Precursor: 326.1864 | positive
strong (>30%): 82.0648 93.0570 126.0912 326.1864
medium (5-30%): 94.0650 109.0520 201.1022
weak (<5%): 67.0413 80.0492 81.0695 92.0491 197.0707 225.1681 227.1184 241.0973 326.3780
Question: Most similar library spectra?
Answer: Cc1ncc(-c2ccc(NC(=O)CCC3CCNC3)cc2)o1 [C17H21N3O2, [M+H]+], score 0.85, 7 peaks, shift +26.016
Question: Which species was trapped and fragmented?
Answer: [M+H]+
Question: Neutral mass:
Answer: 325.1790
Question: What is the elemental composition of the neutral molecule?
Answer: C19H23N3O2
Question: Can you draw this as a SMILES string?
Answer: O=C(CCC1CCNC1)Nc1ccc(OCc2ccncc2)cc1
Question: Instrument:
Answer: Orbitrap ID-X
Question: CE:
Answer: merged NCE 20/30/60
